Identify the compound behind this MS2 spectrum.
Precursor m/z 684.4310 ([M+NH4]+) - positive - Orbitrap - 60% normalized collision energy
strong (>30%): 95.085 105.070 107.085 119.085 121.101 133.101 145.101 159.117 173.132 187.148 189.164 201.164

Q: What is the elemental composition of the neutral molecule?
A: C36H58O11
Q: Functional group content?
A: carboxylic acid, alcohol, glycoside
Q: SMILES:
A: CC1(C)CCC2(C(=O)O)CCC3(C)C(=CCC4C5(C)CC(O)C(OC6OC(CO)C(O)C(O)C6O)C(C)(CO)C5C(O)CC43C)C2C1
Q: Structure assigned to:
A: 3-(Hexopyranosyloxy)-2,6,23-trihydroxyolean-12-en-28-oic acid
Q: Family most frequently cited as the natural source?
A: Sapotaceae
